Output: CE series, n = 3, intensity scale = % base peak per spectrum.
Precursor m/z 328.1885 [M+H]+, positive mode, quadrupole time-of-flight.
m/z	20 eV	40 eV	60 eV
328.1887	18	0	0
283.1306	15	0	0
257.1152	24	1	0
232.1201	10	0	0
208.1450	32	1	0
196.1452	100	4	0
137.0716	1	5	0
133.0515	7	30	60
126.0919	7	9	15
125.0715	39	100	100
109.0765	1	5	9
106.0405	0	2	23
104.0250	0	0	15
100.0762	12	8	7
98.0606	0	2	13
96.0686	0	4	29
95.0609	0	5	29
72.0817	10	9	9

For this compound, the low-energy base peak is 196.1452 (C10H18N3O+) and the high-energy base peak is 125.0715 (C6H9N2O+).
Q: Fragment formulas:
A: 283.1306 C14H15N6O+; 257.1152 C12H13N6O+; 208.1450 C11H18N3O+; 196.1452 C10H18N3O+; 133.0515 C6H5N4+; 126.0919 C7H12NO+; 125.0715 C6H9N2O+; 106.0405 C5H4N3+
Q: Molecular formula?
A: C16H21N7O
Q: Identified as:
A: 2-({[(2S,3S)-4-ethyl-3-(1-methyl-1H-pyrazol-5-yl)morpholin-2-yl]methyl}amino)pyrimidine-4-carbonitrile
Q: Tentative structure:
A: CCN1CCOC(CNc2nccc(C#N)n2)C1c1ccnn1C
